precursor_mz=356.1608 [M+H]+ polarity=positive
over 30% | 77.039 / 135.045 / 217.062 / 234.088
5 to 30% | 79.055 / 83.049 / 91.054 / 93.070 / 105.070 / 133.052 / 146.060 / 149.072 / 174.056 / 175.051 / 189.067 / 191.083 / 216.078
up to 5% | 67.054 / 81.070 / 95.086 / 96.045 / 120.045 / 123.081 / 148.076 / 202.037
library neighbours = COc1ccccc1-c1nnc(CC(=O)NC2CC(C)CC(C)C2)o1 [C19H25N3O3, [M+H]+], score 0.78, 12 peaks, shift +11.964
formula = C19H21N3O4
fragments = 234.088 C11H12N3O3+; 217.062 C11H9N2O3+; 135.045 C8H7O2+
diagnostic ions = 77.039 = phenyl
smiles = C#CC(NC(=O)Cc1nnc(-c2ccccc2OC)o1)C1CCOCC1
instrument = Bruker timsTOF Pro 2
collision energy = 40 eV
ccs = 193.0
